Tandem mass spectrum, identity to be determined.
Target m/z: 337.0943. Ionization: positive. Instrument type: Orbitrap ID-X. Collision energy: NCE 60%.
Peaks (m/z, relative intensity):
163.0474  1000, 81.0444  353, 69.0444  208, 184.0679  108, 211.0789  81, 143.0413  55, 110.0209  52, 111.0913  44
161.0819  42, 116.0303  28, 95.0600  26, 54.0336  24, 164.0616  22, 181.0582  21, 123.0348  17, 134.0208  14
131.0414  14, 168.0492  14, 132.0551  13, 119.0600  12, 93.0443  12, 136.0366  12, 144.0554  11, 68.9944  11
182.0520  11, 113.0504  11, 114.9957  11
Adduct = [M+H]+
Neutral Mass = 336.0868
Fragments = 163.0474 C6H6F3N2+, 81.0444 C4H5N2+, 69.0444 C3H5N2+
Formula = C12H15F3N4O2S
Rdbe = 6
Smiles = CC(C)n1ccnc1S(=O)(=O)Cc1cc(C(F)(F)F)nn1C
